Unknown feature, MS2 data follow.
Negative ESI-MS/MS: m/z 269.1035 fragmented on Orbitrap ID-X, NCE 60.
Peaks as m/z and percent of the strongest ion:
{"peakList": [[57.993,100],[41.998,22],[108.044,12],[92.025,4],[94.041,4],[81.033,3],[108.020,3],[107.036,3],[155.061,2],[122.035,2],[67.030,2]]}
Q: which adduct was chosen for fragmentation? [M-H]-
What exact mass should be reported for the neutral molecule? 270.1117
What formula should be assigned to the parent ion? C14H13N4O2-
Assign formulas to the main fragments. 108.044 C4H4N4-, 57.993 CNO2-, 41.998 CNO-
Which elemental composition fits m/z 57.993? CNO2-
Going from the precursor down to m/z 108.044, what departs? C10H9O2
Hallmark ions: 41.998 = cyanate
Molecular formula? C14H14N4O2
Total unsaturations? 10
Key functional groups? amide, aniline nitrogen, benzene ring, pyrimidine
Which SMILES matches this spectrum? O=C(NO)c1cnc(NC2(c3ccccc3)CC2)nc1
